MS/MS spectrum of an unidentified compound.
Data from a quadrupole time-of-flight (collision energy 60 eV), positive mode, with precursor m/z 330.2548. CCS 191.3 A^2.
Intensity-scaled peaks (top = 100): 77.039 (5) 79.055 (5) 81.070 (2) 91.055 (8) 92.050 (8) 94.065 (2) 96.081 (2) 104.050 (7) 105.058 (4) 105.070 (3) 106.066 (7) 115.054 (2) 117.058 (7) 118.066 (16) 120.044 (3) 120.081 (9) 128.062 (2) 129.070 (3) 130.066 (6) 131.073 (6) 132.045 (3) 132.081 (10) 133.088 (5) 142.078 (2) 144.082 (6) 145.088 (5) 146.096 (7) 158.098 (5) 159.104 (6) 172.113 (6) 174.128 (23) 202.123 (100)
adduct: [M+H]+
precursor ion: C20H32N3O+
formula: C20H31N3O
smiles: CCCN(C(=O)c1ccc(N2CCCCCC2)cc1)C1CCNC1
name: 4-(azepan-1-yl)-N-propyl-N-(pyrrolidin-3-yl)benzamide
